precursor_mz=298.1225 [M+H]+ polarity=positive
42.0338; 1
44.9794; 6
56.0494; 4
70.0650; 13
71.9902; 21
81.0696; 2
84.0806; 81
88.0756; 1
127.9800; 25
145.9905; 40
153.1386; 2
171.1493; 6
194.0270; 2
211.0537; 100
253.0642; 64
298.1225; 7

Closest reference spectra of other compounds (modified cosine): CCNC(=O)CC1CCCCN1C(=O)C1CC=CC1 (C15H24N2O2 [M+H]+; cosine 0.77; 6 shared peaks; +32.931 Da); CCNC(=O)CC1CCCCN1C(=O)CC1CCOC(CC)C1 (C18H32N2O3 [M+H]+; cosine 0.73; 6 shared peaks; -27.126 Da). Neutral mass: 297.1147. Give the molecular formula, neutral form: C13H19N3O3S. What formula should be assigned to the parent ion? C13H20N3O3S+. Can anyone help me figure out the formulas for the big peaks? 253.0642 C11H13N2O3S+, 211.0537 C9H11N2O2S+, 127.9800 C4H2NO2S+, 84.0806 C5H10N+, 71.9902 C2H2NS+. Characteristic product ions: 84.0806 = tetrahydropyridinium (piperidine type). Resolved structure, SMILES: CCNC(=O)CC1CCCCN1C(=O)c1csc(=O)[nH]1. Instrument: Orbitrap ID-X, MSn scans merged into one pseudo-MS2. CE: merged NCE 15/20/40/60.
